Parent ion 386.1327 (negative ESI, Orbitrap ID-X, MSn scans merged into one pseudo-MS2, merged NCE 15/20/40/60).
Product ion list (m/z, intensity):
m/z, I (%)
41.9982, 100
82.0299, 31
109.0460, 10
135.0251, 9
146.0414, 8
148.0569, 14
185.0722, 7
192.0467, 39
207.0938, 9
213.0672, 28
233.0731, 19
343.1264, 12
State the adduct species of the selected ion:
[M-H]-
Formula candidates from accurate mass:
C15H31ClNO4PS (0.0 ppm), C21H23FNO3P (0.0 ppm), C20H19F2N3O3 (+1.4 ppm); 55 CHNOPSFCl formulas within 5 ppm
Formula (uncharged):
C20H19F2N3O3
Identify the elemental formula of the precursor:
C20H18F2N3O3-
Are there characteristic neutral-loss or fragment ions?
41.9982 = cyanate
Assigned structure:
c1ccc(F)cc1CC(=O)NCC(=O)N1CCNC(=O)C1c1ccccc1F
